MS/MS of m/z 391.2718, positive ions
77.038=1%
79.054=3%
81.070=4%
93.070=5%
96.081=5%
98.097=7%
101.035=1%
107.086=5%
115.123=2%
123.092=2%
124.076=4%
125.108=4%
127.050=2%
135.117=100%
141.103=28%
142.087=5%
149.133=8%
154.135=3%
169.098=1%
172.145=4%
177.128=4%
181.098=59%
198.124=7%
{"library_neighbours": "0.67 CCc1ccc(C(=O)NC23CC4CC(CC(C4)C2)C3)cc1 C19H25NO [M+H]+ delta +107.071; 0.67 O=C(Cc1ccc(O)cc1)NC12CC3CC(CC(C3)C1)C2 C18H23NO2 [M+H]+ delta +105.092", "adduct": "[M+H]+", "formula": "C21H34N4O3", "smiles": "NC(=O)N1CCCC(CNC(=O)CNC(=O)CC23CC4CC(CC(C4)C2)C3)C1", "instrument": "Bruker timsTOF Pro 2", "collision_energy": "60 eV", "ccs": "194.4"}
